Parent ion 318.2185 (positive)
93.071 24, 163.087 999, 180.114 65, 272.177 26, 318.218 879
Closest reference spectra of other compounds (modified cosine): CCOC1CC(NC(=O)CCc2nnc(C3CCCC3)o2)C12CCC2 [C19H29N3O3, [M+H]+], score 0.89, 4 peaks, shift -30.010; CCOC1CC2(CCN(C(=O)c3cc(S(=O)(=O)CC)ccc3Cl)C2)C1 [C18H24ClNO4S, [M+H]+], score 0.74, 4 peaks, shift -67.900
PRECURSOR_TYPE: [M+H]+
Monoisotopic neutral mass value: 317.2103
What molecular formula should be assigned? C18H27N3O2
Q: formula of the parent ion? C18H28N3O2+
Give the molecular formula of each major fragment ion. 180.114 C9H14N3O+; 163.087 C9H11N2O+
Proposed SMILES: CCOC1CC(NC(=O)c2nc(C)n3c2CCCC3)C12CCC2
Instrument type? Bruker timsTOF Pro 2
Energy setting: 20 eV
Collision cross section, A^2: 188.1
